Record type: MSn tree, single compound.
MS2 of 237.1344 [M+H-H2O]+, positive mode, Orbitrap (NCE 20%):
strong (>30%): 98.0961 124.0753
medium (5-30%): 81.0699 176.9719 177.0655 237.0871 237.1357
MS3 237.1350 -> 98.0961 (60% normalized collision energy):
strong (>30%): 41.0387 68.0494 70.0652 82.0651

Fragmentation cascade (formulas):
C11H17N4O2+ -(C5H5N3O2)-> C6H12N+
FORMULA	C11H18N4O3
SMILES	Cc1nc(CNC(=O)N2CCCC(C)(O)C2)no1
